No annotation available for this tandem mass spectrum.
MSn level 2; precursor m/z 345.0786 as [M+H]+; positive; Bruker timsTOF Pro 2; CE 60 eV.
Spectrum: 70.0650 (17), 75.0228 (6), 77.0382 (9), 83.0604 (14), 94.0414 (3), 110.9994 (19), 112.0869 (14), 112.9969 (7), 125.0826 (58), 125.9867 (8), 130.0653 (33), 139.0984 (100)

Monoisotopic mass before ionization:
344.0710
Best-matching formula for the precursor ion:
C13H18ClN4O3S+
Top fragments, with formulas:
139.0984 C6H11N4+, 125.0826 C5H9N4+, 112.0869 C5H10N3+, 110.9994 C6H4Cl+, 77.0382 C6H5+
Can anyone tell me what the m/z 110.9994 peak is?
C6H4Cl+
Seeing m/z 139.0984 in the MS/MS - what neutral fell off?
C7H7ClO3S
Peaks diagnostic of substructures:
77.0382 = phenyl
Formula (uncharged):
C13H17ClN4O3S
double_bond_equivalents:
7
Functional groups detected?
methoxy; aniline nitrogen; sulfonamide; benzene ring; aryl chloride
SMILES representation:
n1c(C(C)C)nc(NS(=O)(=O)c2ccc(Cl)cc2OC)n1C
